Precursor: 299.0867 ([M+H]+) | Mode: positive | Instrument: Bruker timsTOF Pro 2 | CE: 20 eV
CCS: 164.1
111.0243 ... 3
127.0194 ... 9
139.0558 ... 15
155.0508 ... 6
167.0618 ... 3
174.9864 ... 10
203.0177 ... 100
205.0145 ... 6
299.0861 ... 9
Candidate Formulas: C10H16F2N2O4S (-1.5 ppm), C13H15FN2O3S (+2.3 ppm), C9H14N8S2 (+3.8 ppm), C7H15ClF4N4O2 (-8.5 ppm); 51 CHNOPSFCl formulas within 10 ppm
Formula: C13H15FN2O3S
Fragments: 203.0177 C8H8FO3S+, 174.9864 C6H4FO3S+, 139.0558 C8H8FO+
Smiles: CCOc1cc(S(=O)(=O)n2nc(C)cc2C)ccc1F
